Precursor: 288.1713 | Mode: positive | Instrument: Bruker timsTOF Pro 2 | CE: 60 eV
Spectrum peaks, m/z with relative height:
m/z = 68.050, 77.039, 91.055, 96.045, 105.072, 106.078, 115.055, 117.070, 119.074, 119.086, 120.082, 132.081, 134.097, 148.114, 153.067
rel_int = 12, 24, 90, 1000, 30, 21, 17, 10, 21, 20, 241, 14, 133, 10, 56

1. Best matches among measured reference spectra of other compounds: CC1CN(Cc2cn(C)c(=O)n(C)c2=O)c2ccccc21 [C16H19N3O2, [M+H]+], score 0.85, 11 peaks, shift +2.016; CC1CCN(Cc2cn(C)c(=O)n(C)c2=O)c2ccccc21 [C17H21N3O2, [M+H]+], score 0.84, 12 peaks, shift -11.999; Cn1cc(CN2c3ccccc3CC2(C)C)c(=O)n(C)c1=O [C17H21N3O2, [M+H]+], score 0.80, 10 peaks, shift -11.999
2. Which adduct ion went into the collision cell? [M+H]+
3. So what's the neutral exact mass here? 287.1634
4. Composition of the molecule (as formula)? C16H21N3O2
5. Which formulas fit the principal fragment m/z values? 134.097 C9H12N+, 120.082 C8H10N+, 91.055 C7H7+
6. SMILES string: Cc1ccc(N(C)Cc2cn(C)c(=O)n(C)c2=O)c(C)c1
7. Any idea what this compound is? 5-{[(2,4-dimethylphenyl)(methyl)amino]methyl}-1,3-dimethyl-1,2,3,4-tetrahydropyrimidine-2,4-dione
